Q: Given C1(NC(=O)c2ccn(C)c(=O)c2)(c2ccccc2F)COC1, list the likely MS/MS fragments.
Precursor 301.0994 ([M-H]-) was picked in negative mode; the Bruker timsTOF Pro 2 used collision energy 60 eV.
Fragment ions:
"Mass","INTENSITY","label"
"80.0494","0.41","C5H6N-"
"93.0346","0.17","C6H5O-"
"105.0211","1.00","C6H3NO-"
"106.0302","0.23","C6H4NO-"
"106.0399","0.04",""
"107.0375","0.14","C6H5NO-"
"108.0455","0.20","C6H6NO-"
"117.0456","0.05","C7H5N2-"
"118.0171","0.10","C6H2N2O-"
"132.0330","0.12","C7H4N2O-"
"133.0409","0.86","C7H5N2O-"
"164.0495","0.04",""
"179.0609","0.04",""
"180.0627","0.05",""
"180.0675","0.19",""
"193.0395","0.05",""
"207.0570","0.17",""
"209.0728","0.12",""
"223.0511","0.06","C13H7N2O2-"
"235.0514","0.12","C14H7N2O2-"
Ion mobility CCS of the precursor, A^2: 193.4
